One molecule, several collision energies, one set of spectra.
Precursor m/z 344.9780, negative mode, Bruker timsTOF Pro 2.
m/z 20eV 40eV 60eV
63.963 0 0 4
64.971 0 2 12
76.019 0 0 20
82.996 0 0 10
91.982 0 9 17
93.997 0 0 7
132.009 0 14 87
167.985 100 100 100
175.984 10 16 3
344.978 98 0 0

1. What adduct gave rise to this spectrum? [M-H]-
2. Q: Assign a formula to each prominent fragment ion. 175.984 C5H6NO2S2-; 167.985 C7H3ClNO2-; 132.009 C7H2NO2-; 91.982 CH2NO2S-; 76.019 C5H2N-; 64.971 HO2S-
3. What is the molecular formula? C12H11ClN2O4S2
4. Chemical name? N-(4-chloro-2-hydroxyphenyl)-4-(methylsulfamoyl)thiophene-2-carboxamide
5. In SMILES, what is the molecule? CNS(=O)(=O)c1csc(C(=O)Nc2ccc(Cl)cc2O)c1
